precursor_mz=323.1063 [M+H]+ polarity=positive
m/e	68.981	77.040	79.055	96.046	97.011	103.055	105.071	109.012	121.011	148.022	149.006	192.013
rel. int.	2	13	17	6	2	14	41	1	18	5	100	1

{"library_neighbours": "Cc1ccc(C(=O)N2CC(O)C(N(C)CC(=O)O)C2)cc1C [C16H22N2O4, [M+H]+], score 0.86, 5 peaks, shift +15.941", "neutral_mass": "322.0987", "formula": "C15H18N2O4S", "fragments": "105.071 C8H9+; 103.055 C8H7+; 96.046 C5H6NO+; 79.055 C6H7+; 77.040 C6H5+", "diagnostic_ions": "77.040 = phenyl", "rdbe": "8", "smiles": "Cc1cc(CS(=O)(=O)CC(=O)NC(C)c2ccccc2)no1", "instrument": "Bruker timsTOF Pro 2", "collision_energy": "60 eV", "ccs": "251.0"}
